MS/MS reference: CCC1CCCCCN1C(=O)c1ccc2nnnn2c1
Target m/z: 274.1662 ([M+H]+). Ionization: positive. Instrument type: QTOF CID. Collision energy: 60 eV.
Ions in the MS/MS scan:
145.0771 (34), 126.1279 (100), 110.0955 (29), 109.1016 (27), 107.0626 (27), 106.0503 (31), 105.0445 (55), 103.0551 (28), 98.0959 (34), 97.0778 (44), 96.0818 (30), 93.0450 (42), 92.0370 (28), 84.0823 (29), 77.0383 (29)
CCS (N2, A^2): 236.3
